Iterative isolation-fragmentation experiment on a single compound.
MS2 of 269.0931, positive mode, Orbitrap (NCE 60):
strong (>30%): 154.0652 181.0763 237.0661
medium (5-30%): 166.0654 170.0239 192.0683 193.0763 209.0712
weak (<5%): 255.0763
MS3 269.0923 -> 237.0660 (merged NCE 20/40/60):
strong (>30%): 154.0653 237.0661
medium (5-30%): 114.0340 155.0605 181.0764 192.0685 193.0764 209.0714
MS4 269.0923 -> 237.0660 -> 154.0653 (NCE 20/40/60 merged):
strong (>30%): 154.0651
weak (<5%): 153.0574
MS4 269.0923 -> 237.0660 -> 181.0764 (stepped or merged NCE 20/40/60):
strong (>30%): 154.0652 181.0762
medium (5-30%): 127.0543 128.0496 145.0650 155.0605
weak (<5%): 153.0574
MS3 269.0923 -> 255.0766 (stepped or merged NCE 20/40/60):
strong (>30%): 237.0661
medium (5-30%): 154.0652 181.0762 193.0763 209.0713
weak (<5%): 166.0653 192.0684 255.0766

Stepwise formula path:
C15H13N2O3+ -(CH4O)-> C14H9N2O2+ -(C2O2)-> C12H9N2+
C15H13N2O3+ -(CH2)-> C14H11N2O3+
adduct: [M+H]+
formula: C15H12N2O3
smiles: COC(=O)c1[nH]c(=O)c2ccccc2c1-c1ccc[nH]1
